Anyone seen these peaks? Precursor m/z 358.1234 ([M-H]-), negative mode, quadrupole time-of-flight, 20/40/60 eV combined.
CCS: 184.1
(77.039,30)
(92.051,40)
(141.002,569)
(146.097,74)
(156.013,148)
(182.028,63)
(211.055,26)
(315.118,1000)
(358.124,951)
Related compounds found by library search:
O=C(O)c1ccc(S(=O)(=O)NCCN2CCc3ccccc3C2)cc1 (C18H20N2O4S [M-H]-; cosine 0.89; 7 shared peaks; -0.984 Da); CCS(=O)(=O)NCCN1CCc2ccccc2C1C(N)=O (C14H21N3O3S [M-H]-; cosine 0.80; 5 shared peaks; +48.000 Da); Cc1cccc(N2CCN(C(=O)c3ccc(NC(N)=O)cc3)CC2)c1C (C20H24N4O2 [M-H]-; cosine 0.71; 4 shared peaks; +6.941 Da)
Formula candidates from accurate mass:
C18H21N3O3S (+0.9 ppm), C17H26ClNO3S (-4.2 ppm), C10H22FN5O6S (+8.9 ppm); 79 CHNOPSFCl formulas within 10 ppm
What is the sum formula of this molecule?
C18H21N3O3S
Give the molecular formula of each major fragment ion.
315.118 C17H19N2O2S-, 182.028 C8H8NO2S-, 156.013 C6H6NO2S-, 146.097 C10H12N-, 141.002 C6H5O2S-, 77.039 C6H5-
Can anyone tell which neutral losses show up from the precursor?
CHNO (isocyanic acid) to 315.118
Compound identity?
2-(2-benzenesulfonamidoethyl)-1,2,3,4-tetrahydroisoquinoline-1-carboxamide
SMILES:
NC(=O)C1c2ccccc2CCN1CCNS(=O)(=O)c1ccccc1
